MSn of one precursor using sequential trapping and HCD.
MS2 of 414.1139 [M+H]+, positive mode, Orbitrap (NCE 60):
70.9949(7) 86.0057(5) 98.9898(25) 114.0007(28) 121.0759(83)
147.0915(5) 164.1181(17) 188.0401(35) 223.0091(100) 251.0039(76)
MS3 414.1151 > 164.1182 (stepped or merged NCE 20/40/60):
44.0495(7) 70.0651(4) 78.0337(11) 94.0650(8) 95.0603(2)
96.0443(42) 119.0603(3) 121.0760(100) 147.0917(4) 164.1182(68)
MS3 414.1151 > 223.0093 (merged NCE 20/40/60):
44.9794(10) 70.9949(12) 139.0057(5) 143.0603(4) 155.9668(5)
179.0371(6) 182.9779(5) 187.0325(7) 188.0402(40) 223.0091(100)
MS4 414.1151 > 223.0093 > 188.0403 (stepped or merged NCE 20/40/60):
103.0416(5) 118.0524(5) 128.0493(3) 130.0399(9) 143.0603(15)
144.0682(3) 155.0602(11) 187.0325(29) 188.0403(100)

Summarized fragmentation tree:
C20H21ClN5OS+ -(C11H7ClN2OS)-> C9H14N3+
C20H21ClN5OS+ -(C10H13N3O)-> C10H8ClN2S+ -(Cl)-> C10H8N2S+
So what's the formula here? C20H20ClN5OS. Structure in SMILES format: O=C(Cc1csc(Nc2cccc(Cl)c2)n1)N1CCN(c2ccccn2)CC1.
